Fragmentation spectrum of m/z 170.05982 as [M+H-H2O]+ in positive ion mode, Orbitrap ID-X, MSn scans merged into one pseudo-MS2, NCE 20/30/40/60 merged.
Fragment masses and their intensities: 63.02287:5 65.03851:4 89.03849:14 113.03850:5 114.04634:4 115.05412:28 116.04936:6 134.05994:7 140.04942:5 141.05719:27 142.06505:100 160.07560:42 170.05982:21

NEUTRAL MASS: 187.0633
PRECURSOR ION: C11H8NO+
FORMULA: C11H9NO2
RDBE: 8
GROUPS: carboxylic acid; benzene ring; pyridine
NAME: Quinolin-8-yl-acetic acid
SMILES: C(C(=O)O)c1cccc2cccnc12
